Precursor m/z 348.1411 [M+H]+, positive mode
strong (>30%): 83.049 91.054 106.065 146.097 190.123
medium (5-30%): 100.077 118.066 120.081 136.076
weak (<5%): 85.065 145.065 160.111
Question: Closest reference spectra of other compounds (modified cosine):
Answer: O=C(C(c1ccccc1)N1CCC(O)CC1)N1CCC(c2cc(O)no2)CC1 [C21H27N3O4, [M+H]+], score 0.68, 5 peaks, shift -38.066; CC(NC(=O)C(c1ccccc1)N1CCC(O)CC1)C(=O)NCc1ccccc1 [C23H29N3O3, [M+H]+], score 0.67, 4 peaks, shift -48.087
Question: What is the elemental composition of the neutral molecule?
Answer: C19H19F2NO3
Question: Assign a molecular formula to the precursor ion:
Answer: C19H20F2NO3+
Question: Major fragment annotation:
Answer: 190.123 C12H16NO+, 146.097 C10H12N+, 136.076 C8H10NO+, 118.066 C8H8N+, 106.065 C7H8N+, 100.077 C5H10NO+, 91.054 C7H7+, 83.049 C5H7O+
Question: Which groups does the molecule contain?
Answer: amide, benzene ring, aryl fluoride
Question: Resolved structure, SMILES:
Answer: O=C(NC1CCOCC1)C(Oc1ccc(F)c(F)c1)c1ccccc1
Question: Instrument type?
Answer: Bruker timsTOF Pro 2
Question: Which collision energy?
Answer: 40 eV
Question: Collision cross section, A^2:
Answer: 267.9
